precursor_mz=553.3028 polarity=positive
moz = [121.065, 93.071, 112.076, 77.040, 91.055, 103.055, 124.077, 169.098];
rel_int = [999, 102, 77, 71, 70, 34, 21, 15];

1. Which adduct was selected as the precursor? [2M+H]+
2. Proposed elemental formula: C15H20N2O3
3. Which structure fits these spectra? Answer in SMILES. C1NC(=O)CCC1(C)C(=O)N1CCCc2occc2C1
4. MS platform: Bruker timsTOF Pro 2
5. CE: 60 eV
6. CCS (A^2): 228.3
